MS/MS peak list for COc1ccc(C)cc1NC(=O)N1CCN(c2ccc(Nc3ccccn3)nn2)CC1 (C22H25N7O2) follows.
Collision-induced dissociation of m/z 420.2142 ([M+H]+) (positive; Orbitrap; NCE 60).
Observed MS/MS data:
	44.049 0.087
	70.028 0.089
	70.065 0.175
	95.060 0.098
	96.044 0.146
	156.055 0.250
	158.071 0.085
	171.066 1.000
	173.082 0.119
	185.082 0.088
	188.093 0.088
	212.093 0.104
	214.109 0.538
	255.099 0.157
	257.151 0.722
	283.130 0.229
